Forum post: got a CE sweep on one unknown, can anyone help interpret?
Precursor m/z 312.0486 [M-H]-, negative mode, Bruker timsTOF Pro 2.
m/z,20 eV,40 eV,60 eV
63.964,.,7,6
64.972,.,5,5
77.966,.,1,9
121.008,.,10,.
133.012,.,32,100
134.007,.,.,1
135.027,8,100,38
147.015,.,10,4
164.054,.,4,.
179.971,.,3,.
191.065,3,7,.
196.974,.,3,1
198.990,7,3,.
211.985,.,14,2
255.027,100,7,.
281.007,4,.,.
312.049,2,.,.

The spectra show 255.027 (C10H11N2O2S2-) as the strongest signal at low energy, with 133.012 (C8H5S-) taking its place at high energy.
1. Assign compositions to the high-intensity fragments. 255.027 C10H11N2O2S2-, 211.985 C8H6NO2S2-, 135.027 C8H7S-, 133.012 C8H5S-, 121.008 C2H5N2O2S-
2. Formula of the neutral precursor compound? C12H15N3O3S2
3. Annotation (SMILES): CNC(=O)NCCNS(=O)(=O)c1csc2ccccc12
4. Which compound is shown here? 1-[2-(1-benzothiophene-3-sulfonamido)ethyl]-3-methylurea
